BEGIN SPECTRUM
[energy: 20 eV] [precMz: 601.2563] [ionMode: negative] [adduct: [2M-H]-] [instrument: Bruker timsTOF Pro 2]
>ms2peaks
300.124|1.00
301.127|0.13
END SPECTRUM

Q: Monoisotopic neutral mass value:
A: 301.1314
Q: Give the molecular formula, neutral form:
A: C17H19NO4
Q: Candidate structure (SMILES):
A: Cc1cc2cc(C(=O)N3CCCC(C(=O)O)C3)oc2cc1C
